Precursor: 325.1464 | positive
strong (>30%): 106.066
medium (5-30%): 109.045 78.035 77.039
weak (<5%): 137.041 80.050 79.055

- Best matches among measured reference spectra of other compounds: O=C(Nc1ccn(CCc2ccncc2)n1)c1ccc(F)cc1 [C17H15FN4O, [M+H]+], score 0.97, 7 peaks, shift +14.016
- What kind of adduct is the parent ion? [M+H]+
- Formula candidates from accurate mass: C18H17FN4O (+1.5 ppm), C10H21F5N4S (-4.9 ppm), C12H22ClFN4O3 (+8.3 ppm); 46 CHNOPSFCl formulas within 10 ppm
- Formula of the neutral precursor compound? C18H17FN4O
- Identify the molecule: 3-fluoro-4-methyl-N-{1-[2-(pyridin-4-yl)ethyl]-1H-pyrazol-3-yl}benzamide
- Structure, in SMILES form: Cc1ccc(C(=O)Nc2ccn(CCc3ccncc3)n2)cc1F
- Which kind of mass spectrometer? Bruker timsTOF Pro 2
- Which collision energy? 60 eV
- CCS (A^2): 178.3
